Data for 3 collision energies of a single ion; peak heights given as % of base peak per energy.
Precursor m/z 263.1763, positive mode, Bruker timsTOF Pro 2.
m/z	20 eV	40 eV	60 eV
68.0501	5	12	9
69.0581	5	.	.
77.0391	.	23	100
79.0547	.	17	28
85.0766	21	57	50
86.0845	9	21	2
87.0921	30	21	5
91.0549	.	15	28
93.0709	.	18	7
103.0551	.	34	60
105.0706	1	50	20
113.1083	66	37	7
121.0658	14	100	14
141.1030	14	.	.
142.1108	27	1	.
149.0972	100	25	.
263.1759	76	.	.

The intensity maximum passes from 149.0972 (C10H13O+) at low energy to 77.0391 (C6H5+) at high energy.
Question: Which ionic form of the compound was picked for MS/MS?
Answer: [M+H]+
Question: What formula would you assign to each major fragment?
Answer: 149.0972 C10H13O+, 142.1108 C7H14N2O+, 141.1030 C7H13N2O+, 121.0658 C8H9O+, 113.1083 C6H13N2+, 105.0706 C8H9+, 103.0551 C8H7+, 93.0709 C7H9+
Question: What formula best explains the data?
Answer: C15H22N2O2
Question: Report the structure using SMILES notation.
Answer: CCc1ccccc1OC(C)C(=O)N1CCNCC1
